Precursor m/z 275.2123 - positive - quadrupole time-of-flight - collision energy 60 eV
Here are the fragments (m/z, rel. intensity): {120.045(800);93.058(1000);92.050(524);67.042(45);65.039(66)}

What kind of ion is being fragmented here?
[M+H]+
Mass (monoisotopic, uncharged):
274.2045
Molecular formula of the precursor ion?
C17H27N2O+
Assigned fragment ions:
120.045 C7H6NO+, 93.058 C6H7N+, 92.050 C6H6N+
Calculated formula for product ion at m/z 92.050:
C6H6N+
Mass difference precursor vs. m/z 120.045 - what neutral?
C10H21N
Composition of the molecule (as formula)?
C17H26N2O
Rings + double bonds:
6
What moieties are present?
amide; pyridine
Structural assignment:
CCC1(CC)CCCN(C(=O)Cc2cccnc2)CC1
